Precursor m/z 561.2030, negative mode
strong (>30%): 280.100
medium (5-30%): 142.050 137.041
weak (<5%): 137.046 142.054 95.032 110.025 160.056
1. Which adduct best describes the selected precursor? [2M-H]-
2. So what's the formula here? C14H16FNO4
3. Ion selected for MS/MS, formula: C28H31F2N2O8-
4. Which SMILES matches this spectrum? COc1cccc(F)c1C(C)NC(=O)C1CC1C(=O)O
5. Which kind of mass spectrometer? Bruker timsTOF Pro 2
6. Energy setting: stepped 20/40/60 eV
7. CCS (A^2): 223.8
